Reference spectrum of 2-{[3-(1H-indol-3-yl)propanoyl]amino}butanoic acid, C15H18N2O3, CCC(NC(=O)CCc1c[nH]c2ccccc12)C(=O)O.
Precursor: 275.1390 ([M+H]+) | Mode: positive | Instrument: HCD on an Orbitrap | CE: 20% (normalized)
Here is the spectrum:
dominant, above 30% of base peak at m/z 130.0651 [C9H8N+].
intermediate, 5-30% at m/z 172.0759 [C11H10NO+] 104.0706 [C4H10NO2+] 58.0651 [C3H8N+].
minor, below 5% at m/z 275.1392 [C15H19N2O3+] 229.1338 [C14H17N2O+].
